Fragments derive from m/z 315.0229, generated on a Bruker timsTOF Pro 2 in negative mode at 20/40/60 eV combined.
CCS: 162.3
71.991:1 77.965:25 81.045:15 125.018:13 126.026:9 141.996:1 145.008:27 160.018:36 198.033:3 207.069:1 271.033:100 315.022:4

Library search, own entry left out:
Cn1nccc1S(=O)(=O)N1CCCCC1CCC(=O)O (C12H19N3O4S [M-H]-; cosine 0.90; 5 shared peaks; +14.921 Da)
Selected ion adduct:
[M-H]-
Formulas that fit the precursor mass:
C10H12N4O4S2 (+0.6 ppm), C8H12ClF2N4O3P (-0.6 ppm), C9H14ClFN2O5S (+1.8 ppm), C9H9ClN6O5 (-6.7 ppm), C12H6FN6O2P (+8.8 ppm); 89 CHNOPSFCl formulas within 10 ppm
Based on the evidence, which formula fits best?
C10H12N4O4S2
Top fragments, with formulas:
271.033 C9H11N4O2S2-; 160.018 C4H6N3O2S-; 145.008 C4H5N2O2S-; 81.045 C4H5N2-; 77.965 NO2S-
Neutral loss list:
CO2 (carbon dioxide) to 271.033
What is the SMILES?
Cc1sc(CNS(=O)(=O)c2cnn(C)c2)nc1C(=O)O
